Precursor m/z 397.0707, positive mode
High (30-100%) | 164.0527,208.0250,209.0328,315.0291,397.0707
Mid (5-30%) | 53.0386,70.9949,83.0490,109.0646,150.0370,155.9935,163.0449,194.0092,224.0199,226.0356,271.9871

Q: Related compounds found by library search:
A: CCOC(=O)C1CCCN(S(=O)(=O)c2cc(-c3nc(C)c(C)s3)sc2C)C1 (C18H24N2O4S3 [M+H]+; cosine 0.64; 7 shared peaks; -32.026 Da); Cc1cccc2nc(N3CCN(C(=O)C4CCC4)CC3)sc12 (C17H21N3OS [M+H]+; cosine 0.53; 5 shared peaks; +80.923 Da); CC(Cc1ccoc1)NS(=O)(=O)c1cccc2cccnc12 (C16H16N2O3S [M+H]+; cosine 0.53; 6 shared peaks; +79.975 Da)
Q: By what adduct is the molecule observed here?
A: [M+H]+
Q: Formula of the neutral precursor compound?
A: C17H20N2O3S3
Q: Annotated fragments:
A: 315.0291 C12H15N2O2S3+, 271.9871 C10H10NO2S3+, 226.0356 C10H12NOS2+, 209.0328 C10H11NS2+, 208.0250 C10H10NS2+, 194.0092 C9H8NS2+, 109.0646 C7H9O+, 83.0490 C5H7O+
Q: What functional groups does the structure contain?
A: sulfonamide; furan; thiophene; thiazole
Q: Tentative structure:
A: s1c(-c2nc(C)c(C)s2)cc(S(=O)(=O)NC(C)Cc2ccco2)c1C
Q: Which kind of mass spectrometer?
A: Orbitrap ID-X, MSn scans merged into one pseudo-MS2
Q: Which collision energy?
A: stepped or merged NCE 20/30/40/60
